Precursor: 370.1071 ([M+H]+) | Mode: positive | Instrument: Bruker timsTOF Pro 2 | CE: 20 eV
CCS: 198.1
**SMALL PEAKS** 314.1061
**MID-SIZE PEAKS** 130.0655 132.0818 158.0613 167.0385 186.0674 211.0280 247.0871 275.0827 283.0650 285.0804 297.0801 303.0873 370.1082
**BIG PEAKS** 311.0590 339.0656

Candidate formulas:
C18H16ClN5O2 (+1.5 ppm), C16H12F5N5 (-4.0 ppm), C24H11N5 (-4.4 ppm), C10H17F2N7O4S (-8.8 ppm); 120 CHNOPSFCl formulas within 10 ppm
MolecularFormula:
C18H16ClN5O2
What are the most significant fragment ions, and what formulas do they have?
339.0656 C17H12ClN4O2+; 303.0873 C17H11N4O2+; 167.0385 C8H8ClN2+
Neutral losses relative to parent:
CH5N (methylamine) to 339.0656
Substructures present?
amide, benzene ring, aryl chloride
Annotation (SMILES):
CNC(=O)c1ccc(Cl)c(NC(=O)c2cn(-c3cccc(C)c3)nn2)c1
